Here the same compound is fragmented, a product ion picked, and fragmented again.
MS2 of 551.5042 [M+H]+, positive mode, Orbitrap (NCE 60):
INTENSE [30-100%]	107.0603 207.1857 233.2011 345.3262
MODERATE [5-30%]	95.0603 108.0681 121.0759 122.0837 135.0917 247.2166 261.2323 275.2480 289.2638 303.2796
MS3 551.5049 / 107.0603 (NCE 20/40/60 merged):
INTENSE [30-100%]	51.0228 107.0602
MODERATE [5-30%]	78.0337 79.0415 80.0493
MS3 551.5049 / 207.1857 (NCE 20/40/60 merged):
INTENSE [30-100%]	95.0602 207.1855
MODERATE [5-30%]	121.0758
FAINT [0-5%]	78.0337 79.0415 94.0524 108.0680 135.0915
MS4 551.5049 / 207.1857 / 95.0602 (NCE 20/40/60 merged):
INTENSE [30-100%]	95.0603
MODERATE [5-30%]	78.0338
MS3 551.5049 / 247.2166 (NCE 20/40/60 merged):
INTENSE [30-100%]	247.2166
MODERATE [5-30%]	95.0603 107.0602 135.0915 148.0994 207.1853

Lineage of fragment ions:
C36H63N4+, minus C30H56N2 gives C6H7N2+
C36H63N4+, minus C23H40N2 gives C13H23N2+, minus C8H16 gives C5H7N2+
C36H63N4+, minus C20H36N2 gives C16H27N2+
Formula	C36H62N4
Class	Pyridines and derivatives / Hydropyridines
Smiles	CCCCCCCCN=c1ccn(CCCCCCCCCCn2ccc(=NCCCCCCCC)cc2)cc1
Name	Octenidine
